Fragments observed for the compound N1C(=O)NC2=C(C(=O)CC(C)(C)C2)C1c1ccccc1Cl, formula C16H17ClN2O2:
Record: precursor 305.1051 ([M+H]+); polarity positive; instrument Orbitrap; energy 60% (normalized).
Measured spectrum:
mz = np.array([94.0288,96.0080,108.0683,137.0346,142.0652,170.0602,193.0973,196.0758,208.1123,209.0963,211.0991,226.1230])
y = np.array([4.2,6.1,6.4,100.0,5.6,34.5,51.3,3.8,11.5,7.4,3.6,30.1])
annotation = ["C5H4NO+","C4H2NO2+","C6H8N2+","C6H5N2O2+","C10H8N+","C11H8NO+","C10H13N2O2+","","C15H14N+","C15H13O+","","C15H16NO+"]
